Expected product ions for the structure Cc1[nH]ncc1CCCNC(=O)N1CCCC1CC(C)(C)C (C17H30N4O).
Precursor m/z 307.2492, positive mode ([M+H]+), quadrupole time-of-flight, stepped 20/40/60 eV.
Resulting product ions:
Tall, 30-100% at m/z 142.1599 168.1392 307.2496.
Medium, 5-30% at m/z 69.0702 83.0859 95.0613 123.0922 126.0922 140.1190 166.0982.
Short, 0-5% at m/z 81.0704 84.0827 98.0609 98.0972 112.0764 112.1127 126.1289 151.1122.
CCS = 178.8
